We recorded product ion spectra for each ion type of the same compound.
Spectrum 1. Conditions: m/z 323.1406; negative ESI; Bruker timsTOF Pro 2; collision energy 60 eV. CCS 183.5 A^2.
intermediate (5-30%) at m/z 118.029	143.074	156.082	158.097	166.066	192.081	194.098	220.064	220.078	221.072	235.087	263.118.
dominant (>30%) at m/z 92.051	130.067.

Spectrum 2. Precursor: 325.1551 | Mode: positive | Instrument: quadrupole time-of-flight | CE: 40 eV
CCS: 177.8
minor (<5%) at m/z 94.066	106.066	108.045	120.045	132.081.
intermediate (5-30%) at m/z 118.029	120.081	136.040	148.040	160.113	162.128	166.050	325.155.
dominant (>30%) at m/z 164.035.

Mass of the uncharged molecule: 324.1479 from 323.1406 as [M-H]-; 324.1478 from 325.1551 as [M+H]+.
{"formula": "C19H20N2O3", "fragments": "from the [M-H]- precursor, 220.064 C14H8N2O-; 156.082 C11H10N-; 130.067 C9H8N-; 118.029 C7H4NO-; 92.051 C6H6N-", "smiles": "c12ccccc1N(C(=O)c1cncc(C(=O)O)c1C)CCCC2C"}
